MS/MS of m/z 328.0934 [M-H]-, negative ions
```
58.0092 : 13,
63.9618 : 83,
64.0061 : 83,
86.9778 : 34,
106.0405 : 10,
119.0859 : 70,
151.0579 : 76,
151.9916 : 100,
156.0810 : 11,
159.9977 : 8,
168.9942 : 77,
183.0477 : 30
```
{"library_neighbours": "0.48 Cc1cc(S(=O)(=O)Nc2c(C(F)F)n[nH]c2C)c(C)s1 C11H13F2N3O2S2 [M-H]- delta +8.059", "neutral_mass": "329.1010", "formula": "C14H17F2N3O2S", "rdbe": "7", "smiles": "Cc1cc(C)c(S(=O)(=O)Nc2c(C(F)F)n[nH]c2C)c(C)c1", "instrument": "Orbitrap ID-X", "collision_energy": "60% (normalized)"}
